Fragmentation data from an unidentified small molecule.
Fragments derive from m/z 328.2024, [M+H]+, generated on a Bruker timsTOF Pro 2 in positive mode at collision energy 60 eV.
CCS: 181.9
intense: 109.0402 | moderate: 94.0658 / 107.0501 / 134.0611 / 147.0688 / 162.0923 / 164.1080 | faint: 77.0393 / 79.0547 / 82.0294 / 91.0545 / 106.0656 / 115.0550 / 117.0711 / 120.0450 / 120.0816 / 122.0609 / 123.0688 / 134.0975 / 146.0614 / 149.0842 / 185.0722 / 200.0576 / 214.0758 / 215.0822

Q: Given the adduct [M+H]+, what is the neutral mass? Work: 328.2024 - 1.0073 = 327.1951 Da.
10 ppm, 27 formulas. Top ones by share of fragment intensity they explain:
C19H25N3O2 +1.4 ppm, 99%
C16H26FN3O3 -2.1 ppm, 93%
C14H26ClN7 +4.0 ppm, 95%
C12H22FN9O +6.1 ppm, 96%
C19H25N3O2 explains the most fragment signal, so it is taken as the formula (+1.4 ppm, 9 rings plus double bonds).
With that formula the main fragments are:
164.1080 C10H14NO+, loss of C9H12N2O
162.0923 C10H12NO+, loss of C9H14N2O
147.0688 C9H9NO+, loss of C10H17N2O
134.0611 C8H8NO+, loss of C11H18N2O
109.0402 C5H5N2O+, loss of C14H21NO
107.0501 C7H7O+, loss of C12H19N3O
94.0658 C6H8N+, loss of C13H18N2O2
Match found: C19H25N3O2 / Cc1ccc2c(c1)OC(C)CN2C(=O)c1cn(C(C)(C)C)nc1C
